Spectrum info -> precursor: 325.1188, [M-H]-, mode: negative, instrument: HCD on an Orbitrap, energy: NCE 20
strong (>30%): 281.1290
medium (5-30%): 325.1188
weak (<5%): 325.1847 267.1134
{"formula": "C18H18N2O4", "smiles": "COc1cc(C(=O)O)nc(C(=O)NCC2(c3ccccc3)CC2)c1"}
